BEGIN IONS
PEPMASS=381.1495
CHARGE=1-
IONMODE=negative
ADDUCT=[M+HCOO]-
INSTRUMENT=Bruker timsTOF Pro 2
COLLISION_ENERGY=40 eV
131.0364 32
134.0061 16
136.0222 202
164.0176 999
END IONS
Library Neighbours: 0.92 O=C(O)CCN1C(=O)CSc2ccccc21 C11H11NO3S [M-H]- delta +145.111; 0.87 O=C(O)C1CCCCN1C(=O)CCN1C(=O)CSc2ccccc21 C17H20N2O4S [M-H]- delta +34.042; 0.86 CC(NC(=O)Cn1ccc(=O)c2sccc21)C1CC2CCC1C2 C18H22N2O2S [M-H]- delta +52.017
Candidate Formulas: C17H24N2O3S (+1.6 ppm), C16H29ClO3S (-3.9 ppm), C17H24F4S (-6.5 ppm), C11H24ClF3N4O2 (-8.0 ppm); 50 CHNOPSFCl formulas within 10 ppm
Formula: C17H24N2O3S
Groups: amide, lactam, alcohol, thioether, benzene ring
Smiles: CC(C)C(C)(O)CNC(=O)CCN1C(=O)CSc2ccccc21
Name: N-(2-hydroxy-2,3-dimethylbutyl)-3-(3-oxo-3,4-dihydro-2H-1,4-benzothiazin-4-yl)propanamide
